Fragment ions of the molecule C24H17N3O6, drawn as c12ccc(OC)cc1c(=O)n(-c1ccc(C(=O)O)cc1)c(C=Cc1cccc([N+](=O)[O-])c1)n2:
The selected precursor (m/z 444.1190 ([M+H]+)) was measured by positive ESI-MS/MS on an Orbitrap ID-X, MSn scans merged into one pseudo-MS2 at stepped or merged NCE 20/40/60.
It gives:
++ (5–30 %)	354.1362 [C23H18N2O2+]; 353.1284 [C23H17N2O2+]; 295.0717 [C16H11N2O4+]; 277.0977 [C17H13N2O2+]; 234.0790 [C15H10N2O+]
+++ (> 30 %)	444.1190 [C24H18N3O6+]; 205.0761 [C14H9N2+]; 204.0809
